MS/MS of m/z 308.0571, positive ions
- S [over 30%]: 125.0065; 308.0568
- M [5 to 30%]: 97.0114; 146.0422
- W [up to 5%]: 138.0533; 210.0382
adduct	[M+H]+
candidate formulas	C15H14FNOS2 (-0.8 ppm), C12H12F3NO3S (+2.7 ppm), C9H12Cl2FN7 (-5.5 ppm), C6H13F3N5O2PS (+6.0 ppm), C15H11F2NO2S (+6.4 ppm); 63 CHNOPSFCl formulas within 10 ppm
formula	C12H12F3NO3S
smiles	Cc1cscc1C(=O)N1CCC(C(=O)O)(C(F)(F)F)C1
instrument	Bruker timsTOF Pro 2
collision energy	20/40/60 eV combined
ccs	159.8
